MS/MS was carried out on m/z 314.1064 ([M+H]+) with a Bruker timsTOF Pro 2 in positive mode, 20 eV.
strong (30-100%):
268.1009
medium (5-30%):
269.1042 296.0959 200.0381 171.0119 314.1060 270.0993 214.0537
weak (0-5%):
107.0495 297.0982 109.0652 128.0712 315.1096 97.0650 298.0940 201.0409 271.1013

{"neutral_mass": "313.0984", "neutral_losses": "H2O (water) to 296.0959; CH2O2 (formic acid (or H2O + CO)) to 268.1009", "formula": "C14H19NO5S", "rdbe": "6", "smiles": "C(=O)(O)C1CCC(C)N(S(=O)(=O)c2cccc(OC)c2)C1"}
